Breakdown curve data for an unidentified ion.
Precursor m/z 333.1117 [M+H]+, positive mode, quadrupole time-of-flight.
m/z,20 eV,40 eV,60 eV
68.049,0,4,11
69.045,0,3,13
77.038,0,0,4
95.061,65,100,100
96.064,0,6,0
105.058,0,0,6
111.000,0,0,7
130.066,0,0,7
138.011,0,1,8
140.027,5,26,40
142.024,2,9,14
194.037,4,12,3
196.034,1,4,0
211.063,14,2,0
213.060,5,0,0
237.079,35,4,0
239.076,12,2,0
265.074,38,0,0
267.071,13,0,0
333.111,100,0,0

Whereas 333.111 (C16H18ClN4O2+) is the most intense fragment under gentle conditions, 95.061 (C5H7N2+) prevails under harsh ones.
Question: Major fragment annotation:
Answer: 265.074 C13H14ClN2O2+, 237.079 C12H14ClN2O+, 211.063 C10H12ClN2O+, 194.037 C10H9ClNO+, 140.027 C7H7ClN+, 95.061 C5H7N2+, 69.045 C3H5N2+, 68.049 C4H6N+
Question: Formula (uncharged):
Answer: C16H17ClN4O2
Question: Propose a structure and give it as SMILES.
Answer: CC(C(=O)NC1CCN(c2ccc(Cl)cc2)C1=O)n1cccn1
Question: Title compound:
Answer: N-[1-(4-chlorophenyl)-2-oxopyrrolidin-3-yl]-2-(1H-pyrazol-1-yl)propanamide
